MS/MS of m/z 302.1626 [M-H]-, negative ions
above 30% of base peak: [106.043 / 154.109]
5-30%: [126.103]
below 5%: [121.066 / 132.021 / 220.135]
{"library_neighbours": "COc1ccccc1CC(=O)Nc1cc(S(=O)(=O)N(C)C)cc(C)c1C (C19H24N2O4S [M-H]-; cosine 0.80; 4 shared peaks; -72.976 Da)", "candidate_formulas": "C7H23ClFN9O (+0.2 ppm), C15H21N5O2 (+1.2 ppm), C13H26N3O3P (-4.3 ppm), C10H21F4N5O (+5.5 ppm), C14H25NO6 (+5.6 ppm); 14 CHNOPSFCl formulas within 10 ppm", "formula": "C15H21N5O2", "fragments": "154.109 C6H12N5-; 121.066 C8H9O-", "smiles": "COc1ccc(CC(=O)N(Cc2nnn[nH]2)CC(C)C)cc1", "name": "2-(4-methoxyphenyl)-N-(2-methylpropyl)-N-[(1H-1,2,3,4-tetrazol-5-yl)methyl]acetamide", "instrument": "Bruker timsTOF Pro 2", "collision_energy": "40 eV", "ccs": "179.2"}
